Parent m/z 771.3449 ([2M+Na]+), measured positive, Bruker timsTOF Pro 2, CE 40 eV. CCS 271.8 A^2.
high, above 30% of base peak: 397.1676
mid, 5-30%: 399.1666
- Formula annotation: C19H26N4O2S
- Rings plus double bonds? 9
